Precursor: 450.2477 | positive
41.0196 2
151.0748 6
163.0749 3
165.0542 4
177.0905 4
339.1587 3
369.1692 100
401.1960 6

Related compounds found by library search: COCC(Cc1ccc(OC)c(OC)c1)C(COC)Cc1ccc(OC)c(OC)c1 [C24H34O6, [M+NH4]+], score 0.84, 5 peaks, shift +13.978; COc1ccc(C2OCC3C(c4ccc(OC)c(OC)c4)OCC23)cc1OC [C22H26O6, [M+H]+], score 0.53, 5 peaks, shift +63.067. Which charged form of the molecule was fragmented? [M+NH4]+. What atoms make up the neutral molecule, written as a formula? C24H32O7. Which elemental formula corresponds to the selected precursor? C24H36NO7+. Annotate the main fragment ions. 401.1960 C23H29O6+; 369.1692 C22H25O5+; 151.0748 C9H11O2+. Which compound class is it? Dibenzylbutane lignans. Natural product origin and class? Shikimates and Phenylpropanoids; Lignans. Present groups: methoxy; benzene ring. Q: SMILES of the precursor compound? C(OC)C(Cc1ccc(OC)c(OC)c1)C(COC)Cc1cc(OC)c2c(c1)OCO2. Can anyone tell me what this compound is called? Niranthin. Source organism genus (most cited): Phyllanthus. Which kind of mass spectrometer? Orbitrap ID-X. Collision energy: NCE 15%.
